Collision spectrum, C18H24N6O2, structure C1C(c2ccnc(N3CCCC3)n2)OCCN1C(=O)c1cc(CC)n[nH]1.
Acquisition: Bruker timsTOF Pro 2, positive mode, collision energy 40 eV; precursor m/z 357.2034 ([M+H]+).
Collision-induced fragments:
#mass,RelativeIntensity
122.072,41
123.056,100
164.119,18
166.098,70
192.114,31
235.156,28
286.166,12
357.203,5
CCS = 183.1
